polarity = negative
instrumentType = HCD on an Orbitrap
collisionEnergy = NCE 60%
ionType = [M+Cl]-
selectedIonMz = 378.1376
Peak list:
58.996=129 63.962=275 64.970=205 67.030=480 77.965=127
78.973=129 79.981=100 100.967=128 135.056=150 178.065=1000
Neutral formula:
C14H25N5O3S
Ring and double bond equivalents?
5
Compound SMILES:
CN1CCN(S(=O)(=O)NC2CC(Cn3cccn3)CC2O)CC1
